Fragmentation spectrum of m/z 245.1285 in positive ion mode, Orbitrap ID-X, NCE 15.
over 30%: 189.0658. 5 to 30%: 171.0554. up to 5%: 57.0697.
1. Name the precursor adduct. [M+H]+
2. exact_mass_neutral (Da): 244.1212
3. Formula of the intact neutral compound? C14H16N2O2
4. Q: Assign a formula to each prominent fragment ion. 189.0658 C10H9N2O2+; 171.0554 C10H7N2O+; 57.0697 C4H9+
5. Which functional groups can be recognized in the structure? carboxylic acid, benzene ring, pyrazole
6. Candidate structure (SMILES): CC(C)(C)n1ncc(C(=O)O)c1-c1ccccc1
